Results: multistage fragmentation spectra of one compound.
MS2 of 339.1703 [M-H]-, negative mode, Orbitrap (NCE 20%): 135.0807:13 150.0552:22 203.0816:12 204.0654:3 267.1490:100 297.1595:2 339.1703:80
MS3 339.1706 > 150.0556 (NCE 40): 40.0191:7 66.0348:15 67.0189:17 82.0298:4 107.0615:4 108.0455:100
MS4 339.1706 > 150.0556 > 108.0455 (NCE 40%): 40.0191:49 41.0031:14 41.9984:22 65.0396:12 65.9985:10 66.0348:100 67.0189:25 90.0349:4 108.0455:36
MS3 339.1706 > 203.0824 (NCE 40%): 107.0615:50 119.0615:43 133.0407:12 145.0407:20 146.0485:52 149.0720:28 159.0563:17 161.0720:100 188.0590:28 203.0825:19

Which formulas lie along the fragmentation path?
C20H23N2O3- -(C9H12O)-> C11H11N2O2-
1. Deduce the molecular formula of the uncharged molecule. C20H24N2O3
2. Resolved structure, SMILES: CC(=O)Nc1cccc(NC(=O)C(C)Oc2ccc(C(C)C)cc2)c1
